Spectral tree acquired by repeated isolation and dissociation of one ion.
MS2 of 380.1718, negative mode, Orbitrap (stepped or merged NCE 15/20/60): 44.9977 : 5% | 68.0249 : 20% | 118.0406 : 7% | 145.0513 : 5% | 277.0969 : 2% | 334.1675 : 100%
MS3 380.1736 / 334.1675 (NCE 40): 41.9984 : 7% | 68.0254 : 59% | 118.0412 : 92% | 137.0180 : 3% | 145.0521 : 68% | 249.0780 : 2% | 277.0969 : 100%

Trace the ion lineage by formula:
C20H22N5O3-, minus CH2O2 gives C19H20N5O-
Which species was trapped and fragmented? [M+HCOO]-. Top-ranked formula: C19H21N5O. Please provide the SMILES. CC(C)(C)C(NC(=O)c1ccnc(-n2cncn2)c1)c1ccccc1.
